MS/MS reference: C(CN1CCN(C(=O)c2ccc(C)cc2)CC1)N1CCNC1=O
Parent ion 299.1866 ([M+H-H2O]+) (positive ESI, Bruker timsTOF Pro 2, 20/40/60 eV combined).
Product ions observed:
strong (>30%): 124.051 299.187
medium (5-30%): 82.029 84.081 91.054 117.070 174.128 176.144
weak (<5%): 81.045 97.040 97.063 109.040 115.055 126.066 131.086 202.123
